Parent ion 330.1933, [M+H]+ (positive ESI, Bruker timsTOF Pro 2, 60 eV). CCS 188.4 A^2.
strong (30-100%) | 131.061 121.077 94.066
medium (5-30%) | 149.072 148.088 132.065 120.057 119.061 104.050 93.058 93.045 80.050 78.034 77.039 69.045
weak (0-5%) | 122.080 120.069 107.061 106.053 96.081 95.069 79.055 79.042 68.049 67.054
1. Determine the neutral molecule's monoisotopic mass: 329.1852
2. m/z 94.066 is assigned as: C6H8N+
3. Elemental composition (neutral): C17H23N5O2
4. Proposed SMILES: n1(CC2CC(O)C(NC(=O)c3ncccc3NCC)C2)ccnc1
